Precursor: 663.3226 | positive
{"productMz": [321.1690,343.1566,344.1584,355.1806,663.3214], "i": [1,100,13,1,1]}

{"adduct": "[2M+Na]+", "formula": "C16H24N4OS", "fragments": "343.1566 C16H24N4NaOS+", "instrument": "Bruker timsTOF Pro 2", "collision_energy": "20/40/60 eV combined", "ccs": "240.5"}
